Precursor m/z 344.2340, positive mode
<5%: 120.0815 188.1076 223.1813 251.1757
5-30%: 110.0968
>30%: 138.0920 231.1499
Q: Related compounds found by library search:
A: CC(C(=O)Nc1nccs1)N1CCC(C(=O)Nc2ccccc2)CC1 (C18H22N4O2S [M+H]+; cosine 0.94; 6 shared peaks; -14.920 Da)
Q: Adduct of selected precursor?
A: [M+H]+
Q: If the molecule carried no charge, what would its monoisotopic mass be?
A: 343.2260
Q: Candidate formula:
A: C20H29N3O2
Q: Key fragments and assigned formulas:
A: 231.1499 C14H19N2O+; 138.0920 C8H12NO+; 110.0968 C7H12N+
Q: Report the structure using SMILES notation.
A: CC(C(=O)NC1CCCC1)N1CCC(C(=O)Nc2ccccc2)CC1
Q: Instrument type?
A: Bruker timsTOF Pro 2
Q: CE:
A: 40 eV
Q: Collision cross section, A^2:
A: 193.6
